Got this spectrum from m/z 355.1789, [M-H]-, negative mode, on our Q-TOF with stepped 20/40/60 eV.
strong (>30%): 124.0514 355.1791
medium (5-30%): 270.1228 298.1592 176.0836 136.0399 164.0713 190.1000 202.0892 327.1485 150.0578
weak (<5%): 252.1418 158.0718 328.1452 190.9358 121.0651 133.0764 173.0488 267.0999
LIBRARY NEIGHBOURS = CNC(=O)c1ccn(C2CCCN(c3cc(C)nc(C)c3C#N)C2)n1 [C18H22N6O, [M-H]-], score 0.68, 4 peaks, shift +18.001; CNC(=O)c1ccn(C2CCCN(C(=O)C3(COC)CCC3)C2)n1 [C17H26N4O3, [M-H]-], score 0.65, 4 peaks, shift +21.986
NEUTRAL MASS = 356.1848
CANDIDATE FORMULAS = C18H32Cl2F2 (+3.5 ppm), C19H24N4O3 (+3.8 ppm), C14H33ClN4S2 (+7.5 ppm); 49 CHNOPSFCl formulas within 10 ppm
FORMULA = C19H24N4O3
PRECURSOR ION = C19H23N4O3-
FRAGMENTS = 298.1592 C17H20N3O2-, 176.0836 C9H10N3O-, 124.0514 C5H6N3O-
SMILES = CCOc1ccccc1C(=O)N1CCCC(n2ccc(C(=O)NC)n2)C1
NAME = 1-[1-(2-ethoxybenzoyl)piperidin-3-yl]-N-methyl-1H-pyrazole-3-carboxamide
